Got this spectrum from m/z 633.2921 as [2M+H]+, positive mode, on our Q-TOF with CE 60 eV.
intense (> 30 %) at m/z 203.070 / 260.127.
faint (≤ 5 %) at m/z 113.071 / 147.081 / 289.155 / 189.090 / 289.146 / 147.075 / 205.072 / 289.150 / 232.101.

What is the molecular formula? C17H20N2O4
Connectivity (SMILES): COc1cc(C)cc2c(C)c(C(=O)N3CC(=O)NC(C)C3)oc12
